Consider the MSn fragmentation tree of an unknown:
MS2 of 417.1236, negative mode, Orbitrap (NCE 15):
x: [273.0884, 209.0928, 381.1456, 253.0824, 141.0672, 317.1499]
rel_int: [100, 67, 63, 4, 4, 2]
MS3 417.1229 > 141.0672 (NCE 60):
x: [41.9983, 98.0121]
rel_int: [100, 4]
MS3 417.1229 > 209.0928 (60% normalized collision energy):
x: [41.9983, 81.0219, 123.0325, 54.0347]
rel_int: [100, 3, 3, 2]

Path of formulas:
C18H23ClFN2O6- -(C12H14ClFO4)-> C6H9N2O2-
C18H23ClFN2O6- -(C8H10ClFO3)-> C10H13N2O3-
Question: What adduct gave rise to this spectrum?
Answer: [M+Cl]-
Question: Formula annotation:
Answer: C18H23FN2O6
Question: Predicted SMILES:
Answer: CC(C)C(NC(=O)OCc1ccccc1)C(=O)NC(CC(=O)O)C(=O)CF
